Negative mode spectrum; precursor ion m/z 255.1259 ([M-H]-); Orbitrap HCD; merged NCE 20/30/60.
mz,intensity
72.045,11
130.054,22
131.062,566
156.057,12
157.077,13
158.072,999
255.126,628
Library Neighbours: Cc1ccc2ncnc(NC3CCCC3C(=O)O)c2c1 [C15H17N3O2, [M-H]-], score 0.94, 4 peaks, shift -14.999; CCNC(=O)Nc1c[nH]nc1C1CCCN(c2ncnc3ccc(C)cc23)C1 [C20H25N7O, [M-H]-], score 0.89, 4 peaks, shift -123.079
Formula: C14H16N4O
Fragments: 158.072 C9H8N3-; 131.062 C8H7N2-
Smiles: Cc1ccc2ncnc(NC3CC(=O)N(C)C3)c2c1
